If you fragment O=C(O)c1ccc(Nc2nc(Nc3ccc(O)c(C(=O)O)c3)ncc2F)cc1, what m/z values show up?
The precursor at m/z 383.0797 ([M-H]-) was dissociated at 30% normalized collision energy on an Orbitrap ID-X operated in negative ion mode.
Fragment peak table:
383.0772(14) C18H12FN4O5-
365.0674(2) C18H10FN4O4-
339.0877(39) C17H12FN4O3-
321.0771(16) C17H10FN4O2-
295.0980(100) C16H12FN4O-
201.0566(4)
133.0397(46)
